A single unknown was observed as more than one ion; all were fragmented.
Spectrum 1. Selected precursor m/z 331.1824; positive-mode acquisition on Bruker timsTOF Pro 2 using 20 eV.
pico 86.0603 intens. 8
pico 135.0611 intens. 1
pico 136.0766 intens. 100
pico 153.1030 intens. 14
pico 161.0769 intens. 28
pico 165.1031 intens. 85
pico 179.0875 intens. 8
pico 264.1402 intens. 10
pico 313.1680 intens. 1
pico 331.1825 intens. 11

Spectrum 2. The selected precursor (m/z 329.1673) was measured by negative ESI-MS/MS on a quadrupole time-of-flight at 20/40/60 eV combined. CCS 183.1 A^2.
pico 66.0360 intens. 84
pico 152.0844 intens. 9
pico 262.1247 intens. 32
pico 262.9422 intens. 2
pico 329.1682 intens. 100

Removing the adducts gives 330.1751 from 331.1824 as [M+H]+, 330.1746 from 329.1673 as [M-H]-.
formula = C19H23FN2O2
fragments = from the [M-H]- precursor, 262.1247 C15H17FNO2-, 152.0844 C9H12O2-
smiles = O=C(CCCn1cccc1)NCC1CCOC1c1ccc(F)cc1
